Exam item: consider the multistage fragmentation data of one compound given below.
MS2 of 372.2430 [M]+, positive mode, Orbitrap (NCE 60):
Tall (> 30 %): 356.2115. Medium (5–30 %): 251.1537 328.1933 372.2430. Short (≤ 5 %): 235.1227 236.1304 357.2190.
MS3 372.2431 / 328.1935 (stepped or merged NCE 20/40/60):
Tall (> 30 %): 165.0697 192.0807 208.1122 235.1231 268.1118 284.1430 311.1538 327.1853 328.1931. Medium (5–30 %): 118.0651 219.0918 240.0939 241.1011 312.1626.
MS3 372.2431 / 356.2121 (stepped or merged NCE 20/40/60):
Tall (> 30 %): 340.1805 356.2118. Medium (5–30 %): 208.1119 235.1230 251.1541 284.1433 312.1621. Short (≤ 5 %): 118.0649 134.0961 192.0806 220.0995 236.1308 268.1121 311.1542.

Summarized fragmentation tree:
C25H30N3+, minus C2H6N gives C23H24N2+
C25H30N3+, minus CH4 gives C24H26N3+
1. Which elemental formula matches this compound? C25H30N3+
2. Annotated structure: c1(C(=C2C=CC(=[N+](C)C)C=C2)c2ccc(N(C)C)cc2)ccc(N(C)C)cc1
3. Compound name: Gentian violet cation
